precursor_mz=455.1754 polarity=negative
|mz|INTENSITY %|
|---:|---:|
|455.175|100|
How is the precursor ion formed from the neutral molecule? [M-H]-. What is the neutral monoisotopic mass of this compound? 456.1822. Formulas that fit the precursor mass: C26H24F4N2O (+0.4 ppm), C24H21FN8O (+1.0 ppm), C14H28N6O11 (+2.3 ppm); 120 CHNOPSFCl formulas within 5 ppm. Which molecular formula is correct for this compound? C24H21FN8O. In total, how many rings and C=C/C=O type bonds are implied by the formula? 18. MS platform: Orbitrap ID-X. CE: NCE 20%.
